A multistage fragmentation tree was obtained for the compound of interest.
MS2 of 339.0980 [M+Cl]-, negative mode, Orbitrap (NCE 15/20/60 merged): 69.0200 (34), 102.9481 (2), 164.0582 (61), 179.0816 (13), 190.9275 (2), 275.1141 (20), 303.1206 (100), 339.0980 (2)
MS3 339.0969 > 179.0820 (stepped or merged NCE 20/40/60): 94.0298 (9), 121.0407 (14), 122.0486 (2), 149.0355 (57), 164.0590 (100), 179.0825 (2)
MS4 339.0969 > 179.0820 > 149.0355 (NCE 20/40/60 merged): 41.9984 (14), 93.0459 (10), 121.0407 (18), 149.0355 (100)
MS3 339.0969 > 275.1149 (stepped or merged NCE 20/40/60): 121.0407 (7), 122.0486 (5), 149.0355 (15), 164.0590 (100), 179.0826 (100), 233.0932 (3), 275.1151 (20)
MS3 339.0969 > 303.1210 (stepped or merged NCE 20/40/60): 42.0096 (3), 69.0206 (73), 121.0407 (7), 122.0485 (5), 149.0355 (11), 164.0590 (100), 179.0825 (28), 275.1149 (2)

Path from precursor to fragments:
C13H16ClN6O3- -(ClH)-> C13H15N6O3-
{"formula": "C13H16N6O3", "smiles": "COc1ccc(NC(C)=O)cc1NC(=O)CCn1cnnn1"}
